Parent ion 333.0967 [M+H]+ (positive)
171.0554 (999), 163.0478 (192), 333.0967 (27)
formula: C16H11F3N4O
fragments: 171.0554 C10H7N2O+, 163.0478 C6H6F3N2+
groups: amide; benzene ring; pyridine; pyrimidine; trifluoromethyl
smiles: Cc1nc(C(=O)Nc2cccc3ncccc23)cc(C(F)(F)F)n1
instrument: Orbitrap ID-X
collision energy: NCE 45
